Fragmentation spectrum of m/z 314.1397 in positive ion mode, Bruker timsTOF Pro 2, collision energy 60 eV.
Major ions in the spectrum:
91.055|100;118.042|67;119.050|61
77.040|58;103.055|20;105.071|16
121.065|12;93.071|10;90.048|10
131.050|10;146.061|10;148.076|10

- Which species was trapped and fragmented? [M+H]+
- Predicted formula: C18H19NO4
- Lost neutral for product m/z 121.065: C10H11NO3
- Give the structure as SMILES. C(=O)(O)C1c2ccccc2OCCN1CCOc1ccccc1
